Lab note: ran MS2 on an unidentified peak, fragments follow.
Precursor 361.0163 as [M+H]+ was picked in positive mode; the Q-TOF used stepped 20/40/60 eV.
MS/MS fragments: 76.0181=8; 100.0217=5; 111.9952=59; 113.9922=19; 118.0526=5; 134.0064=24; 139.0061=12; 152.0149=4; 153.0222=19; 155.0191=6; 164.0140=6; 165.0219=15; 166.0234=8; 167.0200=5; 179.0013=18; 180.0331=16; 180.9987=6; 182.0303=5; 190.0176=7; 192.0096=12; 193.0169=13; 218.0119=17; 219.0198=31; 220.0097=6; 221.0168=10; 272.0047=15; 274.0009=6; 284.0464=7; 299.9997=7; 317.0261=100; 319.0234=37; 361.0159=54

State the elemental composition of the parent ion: C15H10ClN4O3S+. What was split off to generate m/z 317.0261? CO2. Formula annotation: C15H9ClN4O3S. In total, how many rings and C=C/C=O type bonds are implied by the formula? 13. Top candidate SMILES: O=c1oc(-c2cccs2)nn1Cc1cc(=O)n2cc(Cl)ccc2n1.
